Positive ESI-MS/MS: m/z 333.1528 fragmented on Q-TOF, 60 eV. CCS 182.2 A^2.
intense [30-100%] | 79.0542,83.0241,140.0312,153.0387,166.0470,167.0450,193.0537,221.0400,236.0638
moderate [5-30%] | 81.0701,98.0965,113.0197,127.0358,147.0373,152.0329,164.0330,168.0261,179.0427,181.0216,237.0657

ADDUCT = [M+H]+
PRECURSOR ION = C17H19F2N4O+
FORMULA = C17H18F2N4O
RDBE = 10
SMILES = Cn1nc(-c2cc(F)cc(F)c2)cc1NC(=O)N1CCCC2CC21
NAME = N-[3-(3,5-difluorophenyl)-1-methyl-1H-pyrazol-5-yl]-2-azabicyclo[4.1.0]heptane-2-carboxamide
